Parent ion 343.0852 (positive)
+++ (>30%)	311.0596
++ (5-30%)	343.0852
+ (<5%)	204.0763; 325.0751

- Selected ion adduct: [M+H]+
- Candidate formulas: C11H15ClN8OS (+0.3 ppm), C16H14N4O3S (-2.2 ppm), C13H20F2O4S2 (+2.4 ppm), C10H19ClF4N2O2S (-3.7 ppm), C11H17F3N4OS2 (-4.9 ppm); 53 CHNOPSFCl formulas within 5 ppm
- Molecular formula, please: C16H14N4O3S
- Fragmentation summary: 311.0596 C15H11N4O2S+
- Deduced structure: COC(=O)c1sccc1NC(=O)c1ncn(-c2ccc(C)cc2)n1
- Instrument: Orbitrap ID-X
- CE: NCE 20%
